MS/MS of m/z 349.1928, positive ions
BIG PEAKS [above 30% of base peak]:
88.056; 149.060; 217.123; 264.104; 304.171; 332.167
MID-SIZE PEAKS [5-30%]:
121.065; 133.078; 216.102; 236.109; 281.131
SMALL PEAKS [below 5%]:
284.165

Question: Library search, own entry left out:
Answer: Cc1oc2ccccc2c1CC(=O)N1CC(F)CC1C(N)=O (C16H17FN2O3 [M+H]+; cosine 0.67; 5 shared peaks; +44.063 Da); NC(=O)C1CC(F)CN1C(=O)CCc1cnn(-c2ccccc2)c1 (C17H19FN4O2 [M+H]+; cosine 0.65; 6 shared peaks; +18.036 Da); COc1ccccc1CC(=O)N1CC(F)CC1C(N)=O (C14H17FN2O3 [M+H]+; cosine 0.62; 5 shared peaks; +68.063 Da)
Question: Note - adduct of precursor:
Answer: [M+H]+
Question: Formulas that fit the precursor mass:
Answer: C20H29O3P (+0.3 ppm), C19H25FN2O3 (+1.7 ppm), C17H27F3N2S (+2.4 ppm), C14H28N4O4S (+6.9 ppm), C16H29FN2O3S (-8.0 ppm); 41 CHNOPSFCl formulas within 10 ppm
Question: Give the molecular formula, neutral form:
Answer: C19H25FN2O3
Question: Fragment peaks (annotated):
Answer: 332.167 C19H23FNO3+; 304.171 C18H23FNO2+; 88.056 C4H7FN+
Question: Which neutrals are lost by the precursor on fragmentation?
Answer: H3N (ammonia) to 332.167; CH3NO (formamide (or NH3 + CO)) to 304.171
Question: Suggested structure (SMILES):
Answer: NC(=O)C1CC(F)CN1C(=O)CCc1cccc(OC2CCCC2)c1
Question: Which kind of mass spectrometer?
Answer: Bruker timsTOF Pro 2
Question: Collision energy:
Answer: 20 eV
Question: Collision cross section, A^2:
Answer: 178.6
